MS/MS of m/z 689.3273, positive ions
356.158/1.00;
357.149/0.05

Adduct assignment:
[2M+Na]+
Neutral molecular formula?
C17H23N3O4
Major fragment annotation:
356.158 C17H23N3NaO4+
Instrument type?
Bruker timsTOF Pro 2
CE:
20 eV
CCS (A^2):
260.3
